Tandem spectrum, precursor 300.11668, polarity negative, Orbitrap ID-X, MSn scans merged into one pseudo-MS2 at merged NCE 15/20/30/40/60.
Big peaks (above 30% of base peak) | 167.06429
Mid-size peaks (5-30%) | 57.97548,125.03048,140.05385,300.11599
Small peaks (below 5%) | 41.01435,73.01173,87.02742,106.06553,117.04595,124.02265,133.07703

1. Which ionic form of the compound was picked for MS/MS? [M-H]-
2. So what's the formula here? C16H19N3OS
3. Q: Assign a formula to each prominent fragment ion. 167.06429 C8H11N2S-; 140.05385 C7H10NS-; 133.07703 C8H9N2-; 125.03048 C6H7NS-; 41.01435 CHN2-
4. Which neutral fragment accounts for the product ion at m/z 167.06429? C8H7NO
5. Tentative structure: c1cc(C)ccc1NC(=O)Nc1nc2c(s1)CC(C)CC2
